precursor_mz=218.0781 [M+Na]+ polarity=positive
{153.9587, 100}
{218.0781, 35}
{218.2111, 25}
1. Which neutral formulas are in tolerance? C5H14ClN5O (+1.0 ppm), C8H15F2NS (-2.3 ppm), C10H13NO3 (-3.4 ppm)
2. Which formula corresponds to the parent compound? C10H13NO3
3. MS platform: Orbitrap ID-X
4. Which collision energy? 30% (normalized)
